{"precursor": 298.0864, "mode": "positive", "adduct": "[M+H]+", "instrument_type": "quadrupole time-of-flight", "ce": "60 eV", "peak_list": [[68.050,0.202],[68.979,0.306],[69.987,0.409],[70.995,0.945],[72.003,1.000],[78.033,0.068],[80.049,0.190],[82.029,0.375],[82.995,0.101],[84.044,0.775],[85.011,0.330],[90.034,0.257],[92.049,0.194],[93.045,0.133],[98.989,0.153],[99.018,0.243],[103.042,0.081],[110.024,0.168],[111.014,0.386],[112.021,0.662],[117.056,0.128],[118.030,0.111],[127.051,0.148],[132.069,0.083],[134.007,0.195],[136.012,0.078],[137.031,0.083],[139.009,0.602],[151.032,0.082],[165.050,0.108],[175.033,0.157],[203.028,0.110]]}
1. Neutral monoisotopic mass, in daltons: 297.0783
2. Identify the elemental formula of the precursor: C12H16N3O4S+
3. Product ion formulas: 139.009 C6H5NOS+, 112.021 C5H6NS+, 111.014 C5H5NS+, 84.044 C4H6NO+, 82.029 C4H4NO+
4. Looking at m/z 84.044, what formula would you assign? C4H6NO+
5. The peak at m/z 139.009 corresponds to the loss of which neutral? C6H11N2O3
6. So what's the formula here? C12H15N3O4S
7. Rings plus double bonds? 7
8. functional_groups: amide, imide, methoxy, thiazole
9. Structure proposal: O=C1NC(=O)CCC1NC(=O)c1sc(COC)nc1C
